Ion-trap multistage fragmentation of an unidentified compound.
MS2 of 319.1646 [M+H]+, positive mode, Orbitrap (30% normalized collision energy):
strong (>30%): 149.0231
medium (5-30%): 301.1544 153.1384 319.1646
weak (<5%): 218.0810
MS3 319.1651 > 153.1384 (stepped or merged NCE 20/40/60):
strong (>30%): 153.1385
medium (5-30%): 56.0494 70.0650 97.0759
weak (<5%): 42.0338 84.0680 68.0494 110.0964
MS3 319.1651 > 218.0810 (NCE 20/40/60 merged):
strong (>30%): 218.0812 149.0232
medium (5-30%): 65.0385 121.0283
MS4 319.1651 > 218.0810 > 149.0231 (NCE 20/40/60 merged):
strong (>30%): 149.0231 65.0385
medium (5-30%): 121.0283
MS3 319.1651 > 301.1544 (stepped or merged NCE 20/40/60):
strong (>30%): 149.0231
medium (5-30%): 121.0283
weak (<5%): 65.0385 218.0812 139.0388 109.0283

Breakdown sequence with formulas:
C17H23N2O4+ -(C8H6O4)-> C9H17N2+
C17H23N2O4+ -(C5H11NO)-> C12H12NO3+ -(C4H7N)-> C8H5O3+
C17H23N2O4+ -(H2O)-> C17H21N2O3+
- Top-ranked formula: C17H22N2O4
- Proposed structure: O=C(c1ccc2c(c1)OCO2)N1CCN(CC(O)C2CC2)CC1
